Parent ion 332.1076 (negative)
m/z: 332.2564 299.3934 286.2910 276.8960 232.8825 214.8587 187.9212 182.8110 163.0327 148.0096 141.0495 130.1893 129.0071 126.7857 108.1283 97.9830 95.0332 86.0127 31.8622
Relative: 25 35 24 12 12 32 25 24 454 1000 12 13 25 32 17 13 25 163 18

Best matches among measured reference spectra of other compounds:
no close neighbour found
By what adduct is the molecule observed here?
[M-H]-
Formulas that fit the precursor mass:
C16H19N3O3S (+0.5 ppm), C11H22F2NO6P (-1.2 ppm), C17H12FN7 (+3.2 ppm); 65 CHNOPSFCl formulas within 10 ppm
What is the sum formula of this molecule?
C16H19N3O3S
Label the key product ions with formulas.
163.0327 C8H7N2S-; 148.0096 C7H4N2S-
Single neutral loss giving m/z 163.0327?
C8H11NO3
Inferred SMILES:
c1ccsc1-c1nn(C)cc1C(=O)NC1CCC(C(=O)O)CC1
Instrument:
Bruker timsTOF Pro 2
Collision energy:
60 eV
Collision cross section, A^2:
190.4
